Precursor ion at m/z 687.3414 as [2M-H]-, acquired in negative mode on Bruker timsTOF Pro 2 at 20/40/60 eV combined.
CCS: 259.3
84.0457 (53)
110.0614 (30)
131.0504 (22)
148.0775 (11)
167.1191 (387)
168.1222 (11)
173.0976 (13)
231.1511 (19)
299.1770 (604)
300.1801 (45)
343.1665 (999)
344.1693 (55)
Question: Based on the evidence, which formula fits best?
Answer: C19H24N2O4
Question: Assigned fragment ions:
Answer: 343.1665 C19H23N2O4-, 299.1770 C18H23N2O2-, 167.1191 C9H15N2O-, 84.0457 C4H6NO-
Question: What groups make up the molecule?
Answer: carboxylic acid; amide; benzene ring
Question: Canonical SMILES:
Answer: O=C(CCc1ccccc1)N1CCCN(C(=O)C2(C(=O)O)CC2)CC1
Question: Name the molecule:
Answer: 1-[4-(3-phenylpropanoyl)-1,4-diazepane-1-carbonyl]cyclopropane-1-carboxylic acid
